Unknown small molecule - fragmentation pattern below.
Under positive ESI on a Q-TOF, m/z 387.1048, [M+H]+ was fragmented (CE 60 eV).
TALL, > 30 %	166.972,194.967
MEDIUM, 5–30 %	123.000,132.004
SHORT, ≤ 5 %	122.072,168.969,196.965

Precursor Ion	C19H20ClN4OS+
Formula	C19H19ClN4OS
Rdbe	12
Smiles	Cc1ccc(N2CCCN(C(=O)c3sc4ccccc4c3Cl)CC2)nn1
